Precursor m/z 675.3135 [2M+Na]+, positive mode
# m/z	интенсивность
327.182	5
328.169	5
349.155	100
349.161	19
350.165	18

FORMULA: C19H22N2O3
RDBE: 10
INSTRUMENT: Bruker timsTOF Pro 2
COLLISION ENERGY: 20 eV
CCS: 249.9
